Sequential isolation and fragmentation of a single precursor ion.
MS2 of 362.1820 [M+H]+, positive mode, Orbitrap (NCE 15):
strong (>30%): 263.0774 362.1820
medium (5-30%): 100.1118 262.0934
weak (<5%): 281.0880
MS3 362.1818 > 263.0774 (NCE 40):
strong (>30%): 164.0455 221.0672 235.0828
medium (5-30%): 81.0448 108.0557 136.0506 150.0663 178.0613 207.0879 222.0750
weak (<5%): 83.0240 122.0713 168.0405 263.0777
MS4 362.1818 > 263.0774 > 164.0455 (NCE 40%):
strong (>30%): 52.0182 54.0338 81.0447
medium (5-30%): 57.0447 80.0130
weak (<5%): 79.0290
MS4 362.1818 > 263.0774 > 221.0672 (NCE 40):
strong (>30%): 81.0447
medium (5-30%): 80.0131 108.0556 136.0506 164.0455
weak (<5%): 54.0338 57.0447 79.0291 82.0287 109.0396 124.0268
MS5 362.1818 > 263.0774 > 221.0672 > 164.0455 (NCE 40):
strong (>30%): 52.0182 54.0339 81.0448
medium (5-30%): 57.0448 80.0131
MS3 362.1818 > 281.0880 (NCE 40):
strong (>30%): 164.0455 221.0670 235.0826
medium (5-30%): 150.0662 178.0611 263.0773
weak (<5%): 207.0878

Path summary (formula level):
C17H24N5O4+ -(C6H13N)-> C11H11N4O4+ -(C2H2O)-> C9H9N4O3+ -(C2H3NO)-> C7H6N3O2+
- Top-ranked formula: C17H23N5O4
- Predicted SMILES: Cn1c(=O)c2nc(CCC(=O)NC3CCCCC3)c(=O)[nH]c2n(C)c1=O
